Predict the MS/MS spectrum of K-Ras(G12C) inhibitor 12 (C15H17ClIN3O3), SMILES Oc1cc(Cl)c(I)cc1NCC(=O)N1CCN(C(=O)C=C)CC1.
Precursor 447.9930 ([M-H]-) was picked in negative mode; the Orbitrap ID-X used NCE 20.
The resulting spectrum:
mz,intensity,formula
126.9048,49,I-
179.9854,24,C8H3ClNO2-
266.8946,4,C6H3ClINO-
279.9017,9,C7H4ClINO-
307.8965,69,C8H4ClINO2-
447.9906,100,C15H16ClIN3O3-
